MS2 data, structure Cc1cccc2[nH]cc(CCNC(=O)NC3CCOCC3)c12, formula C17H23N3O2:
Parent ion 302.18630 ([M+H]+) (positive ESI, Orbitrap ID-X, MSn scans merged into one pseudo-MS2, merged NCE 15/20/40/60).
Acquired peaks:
m/z;интенсивность (%);отнесение
55.05415;6;C4H7+
57.06976;7;C4H9+
67.05406;9;C5H7+
85.06465;11;C5H9O+
89.03849;4;
91.05413;5;
102.09116;57;C5H12NO+
115.05415;16;C9H7+
116.06197;7;
117.05721;9;C8H7N+
131.08544;5;
142.06508;9;C10H8N+
143.07287;56;C10H9N+
158.09634;100;C11H12N+
175.12313;19;C11H15N2+
201.10228;25;C12H13N2O+
302.18735;10;C17H24N3O2+
